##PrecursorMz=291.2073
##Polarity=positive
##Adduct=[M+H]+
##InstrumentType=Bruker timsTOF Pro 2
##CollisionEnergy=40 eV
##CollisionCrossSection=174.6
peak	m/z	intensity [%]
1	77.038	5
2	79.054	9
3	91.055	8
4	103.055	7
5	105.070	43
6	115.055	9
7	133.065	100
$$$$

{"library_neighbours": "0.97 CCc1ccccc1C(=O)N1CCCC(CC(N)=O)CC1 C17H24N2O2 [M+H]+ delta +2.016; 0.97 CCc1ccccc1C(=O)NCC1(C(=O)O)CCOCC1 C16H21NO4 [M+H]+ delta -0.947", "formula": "C17H26N2O2", "precursor_ion": "C17H27N2O2+", "groups": "amide; alcohol; tertiary amine; benzene ring; piperazine", "smiles": "CCc1ccccc1C(=O)N1CCN(C(CC)CO)CC1"}
